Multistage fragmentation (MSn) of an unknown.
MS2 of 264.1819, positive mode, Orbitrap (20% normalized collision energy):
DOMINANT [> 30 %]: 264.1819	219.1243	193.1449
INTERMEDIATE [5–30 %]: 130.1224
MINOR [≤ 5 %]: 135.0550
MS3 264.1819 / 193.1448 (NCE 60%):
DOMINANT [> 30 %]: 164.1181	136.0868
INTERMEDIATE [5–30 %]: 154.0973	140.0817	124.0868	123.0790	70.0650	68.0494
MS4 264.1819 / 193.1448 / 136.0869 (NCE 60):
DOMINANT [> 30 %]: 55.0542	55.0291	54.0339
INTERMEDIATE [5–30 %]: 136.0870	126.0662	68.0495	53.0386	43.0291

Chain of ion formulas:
C13H22N5O+, minus C3H5NO gives C10H17N4+, minus C3H7N gives C7H10N3+
Give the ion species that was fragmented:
[M+H]+
So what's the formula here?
C13H21N5O
Please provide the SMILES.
C(=O)(NCC)N1CCCC(c2nnc3n2CCC3)C1
